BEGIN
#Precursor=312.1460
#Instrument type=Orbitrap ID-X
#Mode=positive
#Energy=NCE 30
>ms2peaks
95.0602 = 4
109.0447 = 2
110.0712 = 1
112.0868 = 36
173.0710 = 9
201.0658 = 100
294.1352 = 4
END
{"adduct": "[M+H]+", "formula": "C16H17N5O2", "smiles": "Cc1n[nH]c(C)c1NC(=O)CCc1nc(=O)c2ccccc2[nH]1"}
